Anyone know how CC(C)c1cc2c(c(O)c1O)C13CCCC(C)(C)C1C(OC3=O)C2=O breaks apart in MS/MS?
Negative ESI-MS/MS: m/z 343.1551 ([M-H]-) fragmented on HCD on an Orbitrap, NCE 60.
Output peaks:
+++ > 30 %: 243.1015 [C15H15O3-] / 299.1639 [C19H23O3-]. ++ 5–30 %: 216.0781 [C13H12O3-] / 228.0781 [C14H12O3-] / 242.0938 [C15H14O3-] / 256.1093 [C16H16O3-] / 284.1406 [C18H20O3-] / 343.1540 [C20H23O5-].
